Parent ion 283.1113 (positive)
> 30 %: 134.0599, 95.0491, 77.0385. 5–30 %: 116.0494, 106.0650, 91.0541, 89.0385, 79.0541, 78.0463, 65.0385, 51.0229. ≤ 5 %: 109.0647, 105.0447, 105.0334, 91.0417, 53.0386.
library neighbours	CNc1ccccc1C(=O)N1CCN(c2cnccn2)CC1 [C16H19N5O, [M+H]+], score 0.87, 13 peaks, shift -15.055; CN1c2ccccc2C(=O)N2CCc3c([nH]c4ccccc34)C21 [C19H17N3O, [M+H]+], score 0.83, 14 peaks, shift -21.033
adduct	[M+H]+
neutral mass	282.1038
formula	C13H18N2O3S
fragments	134.0599 C8H8NO+; 116.0494 C8H6N+; 106.0650 C7H8N+; 95.0491 C6H7O+; 91.0541 C7H7+; 79.0541 C6H7+; 77.0385 C6H5+; 51.0229 C4H3+
smiles	CNc1ccccc1C(=O)N(C)C1CCS(=O)(=O)C1
instrument	Orbitrap ID-X, MSn scans merged into one pseudo-MS2
collision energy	merged NCE 15/20/40/60
